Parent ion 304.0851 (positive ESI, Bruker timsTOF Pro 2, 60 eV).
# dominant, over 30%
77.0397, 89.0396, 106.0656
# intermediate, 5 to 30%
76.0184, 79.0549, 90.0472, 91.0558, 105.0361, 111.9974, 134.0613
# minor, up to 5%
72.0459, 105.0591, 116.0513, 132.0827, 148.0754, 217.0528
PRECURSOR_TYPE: [M+H]+. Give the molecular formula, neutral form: C15H14ClN3O2. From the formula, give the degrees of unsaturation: 10. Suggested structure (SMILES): CC(=O)NCc1ccc(C(=O)Nc2ccc(Cl)cn2)cc1.
